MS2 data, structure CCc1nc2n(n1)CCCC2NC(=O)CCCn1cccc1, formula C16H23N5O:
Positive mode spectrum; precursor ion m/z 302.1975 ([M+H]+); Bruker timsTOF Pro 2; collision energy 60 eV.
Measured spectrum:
major [>30%]:
150.1034, 80.0498, 118.0660
moderate [5-30%]:
136.0761, 117.0580, 68.0495, 83.0606, 108.0813
